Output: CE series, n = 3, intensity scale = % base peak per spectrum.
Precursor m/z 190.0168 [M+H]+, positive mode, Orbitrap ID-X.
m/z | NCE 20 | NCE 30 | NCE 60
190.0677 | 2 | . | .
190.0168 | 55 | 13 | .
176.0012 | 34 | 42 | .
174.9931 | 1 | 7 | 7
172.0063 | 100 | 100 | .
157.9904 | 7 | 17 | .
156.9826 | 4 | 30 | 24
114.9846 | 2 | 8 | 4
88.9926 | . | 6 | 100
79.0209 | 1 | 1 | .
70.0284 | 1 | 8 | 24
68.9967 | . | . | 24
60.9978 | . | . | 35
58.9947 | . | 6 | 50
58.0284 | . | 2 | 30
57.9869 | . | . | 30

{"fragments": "176.0012 C5H6NO4S+; 172.0063 C6H6NO3S+; 157.9904 C5H4NO3S+; 156.9826 C5H3NO3S+", "formula": "C6H7NO4S", "smiles": "COc1nsc(OC)c1C(=O)O"}
